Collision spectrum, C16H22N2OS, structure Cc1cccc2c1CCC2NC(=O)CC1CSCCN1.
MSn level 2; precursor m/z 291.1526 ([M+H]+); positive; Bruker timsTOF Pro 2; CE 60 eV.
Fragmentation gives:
mz = np.array([91.055, 131.086, 116.063, 115.055, 129.070, 102.038, 74.007, 128.063, 103.055, 105.071, 89.039, 127.055])
rel_int = np.array([100, 73, 66, 45, 23, 21, 13, 8, 4, 3, 2, 2])
